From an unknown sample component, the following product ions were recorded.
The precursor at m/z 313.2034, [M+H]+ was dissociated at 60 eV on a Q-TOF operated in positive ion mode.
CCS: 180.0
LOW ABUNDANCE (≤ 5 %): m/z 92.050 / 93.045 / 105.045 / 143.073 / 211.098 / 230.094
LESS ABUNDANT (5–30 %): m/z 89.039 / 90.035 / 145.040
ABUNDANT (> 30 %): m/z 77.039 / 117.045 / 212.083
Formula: C18H24N4O
Smiles: CC(C)N(C(=O)c1nc(C2CC2)n(-c2ccccc2)n1)C(C)C
